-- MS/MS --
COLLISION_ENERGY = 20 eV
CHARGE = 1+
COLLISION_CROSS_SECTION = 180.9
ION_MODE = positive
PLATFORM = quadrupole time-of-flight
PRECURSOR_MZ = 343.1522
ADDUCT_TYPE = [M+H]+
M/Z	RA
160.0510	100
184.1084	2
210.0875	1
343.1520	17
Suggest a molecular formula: C16H18N6O3. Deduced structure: Cc1noc(C2CN(C(=O)c3cn4nccc4nc3C)CC(C)O2)n1. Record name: (2R,6R)-2-methyl-6-(3-methyl-1,2,4-oxadiazol-5-yl)-4-{5-methylpyrazolo[1,5-a]pyrimidine-6-carbonyl}morpholine.
